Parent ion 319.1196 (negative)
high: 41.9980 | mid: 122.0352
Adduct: [M-H]-
Candidate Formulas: C12H23F3O4S (-0.1 ppm), C10H17F5N4O2 (-0.9 ppm), C18H16N4O2 (-1.4 ppm), C9H18FN8O2P (-1.8 ppm), C13H16F4N4O (+2.7 ppm); 27 CHNOPSFCl formulas within 5 ppm
Formula: C18H16N4O2
Rdbe: 13
Smiles: O=C(NCCNC(=O)c1cnccn1)c1ccc2ccccc2c1
Instrument: Orbitrap ID-X
Collision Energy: 60% (normalized)
